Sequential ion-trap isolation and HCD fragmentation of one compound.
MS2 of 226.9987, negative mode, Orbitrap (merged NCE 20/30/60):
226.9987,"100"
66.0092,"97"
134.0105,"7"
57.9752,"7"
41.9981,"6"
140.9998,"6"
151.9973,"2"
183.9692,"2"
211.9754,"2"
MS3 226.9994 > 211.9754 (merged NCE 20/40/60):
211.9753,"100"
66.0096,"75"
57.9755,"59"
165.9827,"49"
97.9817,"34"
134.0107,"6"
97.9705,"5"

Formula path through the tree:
C5H3N6O3S- -(CH3)-> C4N6O3S-
Note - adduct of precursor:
[M-H]-
Q: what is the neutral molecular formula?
C5H4N6O3S
Compound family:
Thioethers / Aryl thioethers
Tentative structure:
CSc1nc2nnc([N+](=O)[O-])c(=O)n2[nH]1
Record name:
Riamilovir
